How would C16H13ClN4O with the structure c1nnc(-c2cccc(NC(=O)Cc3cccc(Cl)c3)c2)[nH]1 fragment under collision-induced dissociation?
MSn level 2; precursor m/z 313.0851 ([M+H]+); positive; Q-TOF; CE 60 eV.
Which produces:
125.016:100 119.061:28 89.039:27 92.050:23 134.071:16 133.064:13 161.082:13 99.000:10 107.061:9 118.053:8 90.046:8
CCS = 181.6
